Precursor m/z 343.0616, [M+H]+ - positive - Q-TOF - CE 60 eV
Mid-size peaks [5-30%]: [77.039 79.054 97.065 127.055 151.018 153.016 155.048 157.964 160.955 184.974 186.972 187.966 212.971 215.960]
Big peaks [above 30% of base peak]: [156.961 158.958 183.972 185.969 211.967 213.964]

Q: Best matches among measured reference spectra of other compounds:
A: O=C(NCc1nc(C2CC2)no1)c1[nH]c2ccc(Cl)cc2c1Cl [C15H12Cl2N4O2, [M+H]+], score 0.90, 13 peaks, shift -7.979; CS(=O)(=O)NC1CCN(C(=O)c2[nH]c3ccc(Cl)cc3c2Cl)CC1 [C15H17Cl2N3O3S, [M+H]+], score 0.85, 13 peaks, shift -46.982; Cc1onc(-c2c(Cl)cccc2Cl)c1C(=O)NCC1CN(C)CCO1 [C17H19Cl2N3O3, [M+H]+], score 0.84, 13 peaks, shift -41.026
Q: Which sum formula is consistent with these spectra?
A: C15H16Cl2N2O3
Q: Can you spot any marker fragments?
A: 77.039 = phenyl
Q: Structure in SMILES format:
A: O=C(NC1(CO)CCOCC1)c1[nH]c2ccc(Cl)cc2c1Cl
